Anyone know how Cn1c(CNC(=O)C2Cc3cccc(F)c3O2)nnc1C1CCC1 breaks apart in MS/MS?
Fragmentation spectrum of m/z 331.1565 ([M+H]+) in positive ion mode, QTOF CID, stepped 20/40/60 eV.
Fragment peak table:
above 30% of base peak: m/z 122.072 [C6H8N3+], 331.157 [C17H20FN4O2+]
5-30%: m/z 68.050 [C4H6N+], 109.045 [C7H6F+], 110.072 [C5H8N3+], 138.103 [C7H12N3+], 139.098 [C6H11N4+], 150.103 [C8H12N3+], 167.130, 303.125 [C15H16FN4O2+]
below 5%: m/z 137.040 [C8H6FO+], 239.086
